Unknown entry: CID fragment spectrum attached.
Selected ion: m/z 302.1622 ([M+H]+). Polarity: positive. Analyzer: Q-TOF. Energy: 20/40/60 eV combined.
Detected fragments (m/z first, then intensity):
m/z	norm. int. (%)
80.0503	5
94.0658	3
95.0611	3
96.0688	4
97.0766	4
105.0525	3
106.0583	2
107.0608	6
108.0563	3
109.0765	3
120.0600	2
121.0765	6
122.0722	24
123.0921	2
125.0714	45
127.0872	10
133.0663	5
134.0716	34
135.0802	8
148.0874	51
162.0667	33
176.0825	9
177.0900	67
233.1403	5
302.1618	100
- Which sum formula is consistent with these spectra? C15H19N5O2
- Any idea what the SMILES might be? Cc1nn(C)c(C)c1OCc1cc(-c2cnn(C)c2C)no1
